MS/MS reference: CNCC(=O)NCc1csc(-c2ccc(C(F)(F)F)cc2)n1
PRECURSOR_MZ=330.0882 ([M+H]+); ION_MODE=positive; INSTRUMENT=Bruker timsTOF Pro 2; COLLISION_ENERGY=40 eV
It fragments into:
strong (>30%): 242.0249
medium (5-30%): 70.9951 244.0227
weak (<5%): 172.0361
Collision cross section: 173.4
